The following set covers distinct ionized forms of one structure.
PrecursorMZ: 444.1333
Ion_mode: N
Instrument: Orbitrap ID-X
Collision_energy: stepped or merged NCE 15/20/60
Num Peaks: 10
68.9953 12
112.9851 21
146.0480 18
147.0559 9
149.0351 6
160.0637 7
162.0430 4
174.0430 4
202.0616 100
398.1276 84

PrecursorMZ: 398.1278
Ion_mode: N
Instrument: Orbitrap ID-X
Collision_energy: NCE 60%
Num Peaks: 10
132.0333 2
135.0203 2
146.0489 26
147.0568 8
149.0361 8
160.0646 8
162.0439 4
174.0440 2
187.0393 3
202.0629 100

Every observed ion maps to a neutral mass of 399.1351 from 444.1333 as [M+HCOO]-; 399.1351 from 398.1278 as [M-H]-.
FORMULA: C21H22ClN3O3
FRAGMENTS: from the [M-H]- precursor, 202.0629 C10H8N3O2-, 147.0568 C8H7N2O-
SMILES: Cn1c(=O)[nH]c2ccc(C(=O)NCC3(c4ccccc4Cl)CCOCC3)cc21
